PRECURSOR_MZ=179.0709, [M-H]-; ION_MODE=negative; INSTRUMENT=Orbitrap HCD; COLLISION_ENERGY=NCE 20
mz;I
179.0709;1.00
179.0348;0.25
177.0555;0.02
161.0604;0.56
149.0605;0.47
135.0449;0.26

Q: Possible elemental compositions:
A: C8H14F2S (-1.4 ppm), C5H13ClN4O (+2.2 ppm), C10H12O3 (-2.6 ppm)
Q: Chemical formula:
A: C10H12O3
Q: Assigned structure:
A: CC(=O)c1ccc(O)c(CCO)c1
